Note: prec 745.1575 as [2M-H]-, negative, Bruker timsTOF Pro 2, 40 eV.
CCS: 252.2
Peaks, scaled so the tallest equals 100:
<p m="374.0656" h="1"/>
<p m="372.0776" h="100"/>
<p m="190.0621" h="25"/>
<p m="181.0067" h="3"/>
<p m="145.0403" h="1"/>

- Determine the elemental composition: C18H16ClN3O4
- Putative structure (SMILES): O=C(O)CC(NC(=O)Cn1c(=O)[nH]c2ccccc21)c1cccc(Cl)c1
